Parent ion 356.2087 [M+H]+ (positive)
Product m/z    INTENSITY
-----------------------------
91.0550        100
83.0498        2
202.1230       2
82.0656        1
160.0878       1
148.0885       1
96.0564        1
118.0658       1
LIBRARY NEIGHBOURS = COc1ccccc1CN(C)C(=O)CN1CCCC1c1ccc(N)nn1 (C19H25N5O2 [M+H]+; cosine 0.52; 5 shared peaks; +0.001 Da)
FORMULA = C19H25N5O2
FRAGMENTS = 91.0550 C7H7+
SMILES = CNC(=O)Cn1cc(NC(=O)C2CN(Cc3ccccc3)CC2C)cn1
INSTRUMENT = Bruker timsTOF Pro 2
COLLISION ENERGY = 60 eV
CCS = 188.7
